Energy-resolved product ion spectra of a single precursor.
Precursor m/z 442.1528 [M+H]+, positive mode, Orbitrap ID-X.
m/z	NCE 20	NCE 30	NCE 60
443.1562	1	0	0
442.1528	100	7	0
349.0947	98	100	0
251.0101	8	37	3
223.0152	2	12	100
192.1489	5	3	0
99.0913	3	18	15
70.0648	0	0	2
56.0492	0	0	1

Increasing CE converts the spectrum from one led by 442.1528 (C23H25ClN3O4+) to one led by 223.0152 (C11H8ClO3+).
Question: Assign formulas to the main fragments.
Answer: 349.0947 C17H18ClN2O4+; 251.0101 C12H8ClO4+; 223.0152 C11H8ClO3+; 99.0913 C5H11N2+
Question: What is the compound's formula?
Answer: C23H24ClN3O4
Question: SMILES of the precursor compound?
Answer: Cc1c(CC(=O)N2CCN(CCc3ccccn3)CC2)c(=O)oc2cc(O)c(Cl)cc12
